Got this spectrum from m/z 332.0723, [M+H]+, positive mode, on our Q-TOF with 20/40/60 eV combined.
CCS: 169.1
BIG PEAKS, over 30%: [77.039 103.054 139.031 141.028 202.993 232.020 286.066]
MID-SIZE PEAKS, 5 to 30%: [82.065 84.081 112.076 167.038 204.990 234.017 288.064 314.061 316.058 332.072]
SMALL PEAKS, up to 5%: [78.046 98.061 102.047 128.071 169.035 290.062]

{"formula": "C14H18ClNO4S", "smiles": "Cc1cc(S(=O)(=O)N2CCC(C(=O)O)CC2)c(C)cc1Cl", "name": "1-(4-chloro-2,5-dimethylbenzenesulfonyl)piperidine-4-carboxylic acid"}
